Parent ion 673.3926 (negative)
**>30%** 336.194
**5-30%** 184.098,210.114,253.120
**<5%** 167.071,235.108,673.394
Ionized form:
[2M-H]-
Chemical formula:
C17H27N3O4
State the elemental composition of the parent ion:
C34H53N6O8-
Peak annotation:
336.194 C17H26N3O4-, 210.114 C11H16NO3-, 184.098 C9H14NO3-
Proposed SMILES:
CC(NC(=O)CC1CCC(C(=O)O)CC1)c1nc(C(C)(C)C)no1
What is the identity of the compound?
4-({[1-(3-tert-butyl-1,2,4-oxadiazol-5-yl)ethyl]carbamoyl}methyl)cyclohexane-1-carboxylic acid
MS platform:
Bruker timsTOF Pro 2
Energy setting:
stepped 20/40/60 eV
Collision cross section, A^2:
263.5
